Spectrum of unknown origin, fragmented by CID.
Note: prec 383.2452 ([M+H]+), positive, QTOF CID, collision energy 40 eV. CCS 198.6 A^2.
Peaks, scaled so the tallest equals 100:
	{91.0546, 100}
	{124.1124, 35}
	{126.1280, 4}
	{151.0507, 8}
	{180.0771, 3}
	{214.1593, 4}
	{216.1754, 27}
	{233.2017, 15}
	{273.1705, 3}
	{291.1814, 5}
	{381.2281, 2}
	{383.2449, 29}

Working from [M+H]+: M = 383.2452 - 1.0073 = 382.2379 Da.
Formula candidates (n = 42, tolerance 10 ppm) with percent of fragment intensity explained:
C19H31FN4O3 -0.2 ppm, 98%
C22H30N4O2 +2.7 ppm, 98%
C19H34N4O2S -6.1 ppm, 98%
Rather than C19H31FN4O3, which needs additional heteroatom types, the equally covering C22H30N4O2 is selected (+2.7 ppm, RDBE 10).
Main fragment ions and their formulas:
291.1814 C15H23N4O2+, loss of toluene (C7H8)
233.2017 C15H25N2+, loss of C7H6N2O2
216.1754 C15H22N+, loss of C7H9N3O2
214.1593 C15H20N+, loss of C7H11N3O2
151.0507 C7H7N2O2+, loss of C15H24N2
126.1280 C8H16N+, loss of C14H15N3O2
124.1124 C8H14N+, loss of C14H17N3O2
91.0546 C7H7+, loss of C15H24N4O2; benzyl/tropylium
Structural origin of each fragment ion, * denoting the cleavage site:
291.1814 *N1CCC(CC)(CNC(=O)c2c(C)c(C)n[nH]c2=O)CC1
233.2017 *NCC1(CC)CCN(Cc2ccccc2)CC1
216.1754 *CC1(CC)CCN(Cc2ccccc2)CC1
214.1593 *CC1(CC)CCN(Cc2ccccc2)CC1
With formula C22H30N4O2, the structure that explains the spectrum is CCC1(CNC(=O)c2c(C)c(C)n[nH]c2=O)CCN(Cc2ccccc2)CC1.
Similar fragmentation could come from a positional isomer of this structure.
